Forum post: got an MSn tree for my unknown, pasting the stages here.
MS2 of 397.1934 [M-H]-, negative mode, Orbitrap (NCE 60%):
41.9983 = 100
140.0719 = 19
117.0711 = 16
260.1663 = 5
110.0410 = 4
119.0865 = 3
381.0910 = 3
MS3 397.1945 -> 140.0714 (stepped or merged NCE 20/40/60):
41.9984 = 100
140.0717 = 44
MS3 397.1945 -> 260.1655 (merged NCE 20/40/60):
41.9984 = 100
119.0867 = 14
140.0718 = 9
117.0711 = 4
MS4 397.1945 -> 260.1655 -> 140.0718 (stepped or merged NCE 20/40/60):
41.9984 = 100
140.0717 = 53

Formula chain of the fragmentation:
C23H26FN2O3- -(C16H16FNO)-> C7H10NO2-
C23H26FN2O3- -(C7H4FNO)-> C16H22NO2- -(C9H12)-> C7H10NO2-
formula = C23H27FN2O3
smiles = CCC(C(=O)NC1CCCC(OC(=O)Nc2ccc(F)cc2)C1)c1ccccc1
